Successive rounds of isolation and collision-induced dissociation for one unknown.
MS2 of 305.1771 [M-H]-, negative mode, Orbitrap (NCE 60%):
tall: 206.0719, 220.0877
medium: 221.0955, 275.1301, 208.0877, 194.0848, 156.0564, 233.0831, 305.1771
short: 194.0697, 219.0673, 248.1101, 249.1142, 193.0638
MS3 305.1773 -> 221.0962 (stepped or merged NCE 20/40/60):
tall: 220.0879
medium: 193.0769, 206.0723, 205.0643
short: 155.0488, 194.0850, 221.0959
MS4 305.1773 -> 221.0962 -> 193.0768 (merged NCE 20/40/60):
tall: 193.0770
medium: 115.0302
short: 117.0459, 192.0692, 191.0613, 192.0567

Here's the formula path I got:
C19H21N4- -(C5H10N)-> C14H11N3- -(CH2N)-> C13H9N2-
1. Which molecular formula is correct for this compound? C19H22N4
2. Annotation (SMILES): c1cccc2nc3c(C#N)c(CCC)cc(NC(C)CC)n3c12
